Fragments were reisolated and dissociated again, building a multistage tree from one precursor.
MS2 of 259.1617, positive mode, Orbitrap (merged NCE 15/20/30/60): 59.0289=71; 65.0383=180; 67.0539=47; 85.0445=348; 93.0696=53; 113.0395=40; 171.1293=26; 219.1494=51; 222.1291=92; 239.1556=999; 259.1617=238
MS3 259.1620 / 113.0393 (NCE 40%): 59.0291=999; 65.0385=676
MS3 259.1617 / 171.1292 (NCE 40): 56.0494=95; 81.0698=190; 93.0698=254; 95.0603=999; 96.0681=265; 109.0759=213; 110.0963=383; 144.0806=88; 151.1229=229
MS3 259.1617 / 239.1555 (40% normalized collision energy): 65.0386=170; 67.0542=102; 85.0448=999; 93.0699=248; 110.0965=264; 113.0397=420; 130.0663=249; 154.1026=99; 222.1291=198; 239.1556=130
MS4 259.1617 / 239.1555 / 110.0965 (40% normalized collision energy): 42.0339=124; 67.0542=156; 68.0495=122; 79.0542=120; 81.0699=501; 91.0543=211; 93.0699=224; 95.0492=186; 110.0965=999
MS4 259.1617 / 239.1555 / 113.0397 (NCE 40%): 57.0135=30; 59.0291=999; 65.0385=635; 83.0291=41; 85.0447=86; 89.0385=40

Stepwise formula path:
C13H21F2N2O+, minus C7H15FN2 gives C6H6FO+
C13H21F2N2O+, minus C4H5FO gives C9H16FN2+
C13H21F2N2O+, minus FH gives C13H20FN2O+, minus C6H8FNO gives C7H12N+
C13H21F2N2O+, minus FH gives C13H20FN2O+, minus C7H14N2 gives C6H6FO+
Q: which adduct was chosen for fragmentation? [M+H]+
From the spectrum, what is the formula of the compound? C13H20F2N2O
Structure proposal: C1CC1(C(=O)N1CC2CCCC2(N)C1)C(C)(F)F
